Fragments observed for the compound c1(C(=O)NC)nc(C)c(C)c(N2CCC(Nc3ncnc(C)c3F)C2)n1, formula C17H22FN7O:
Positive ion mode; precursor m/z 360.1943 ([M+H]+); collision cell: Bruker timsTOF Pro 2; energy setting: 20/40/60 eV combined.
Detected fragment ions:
# tall [>30%]
360.1962 [C17H23FN7O+]
# medium [5-30%]
180.0941 [C9H11FN3+] 152.0628 [C7H7FN3+] 233.1409 [C12H17N4O+] 174.1036 181.1042
# short [<5%]
163.0990 215.1301 176.1194 175.1008 134.0729
Ion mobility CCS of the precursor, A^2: 190.2
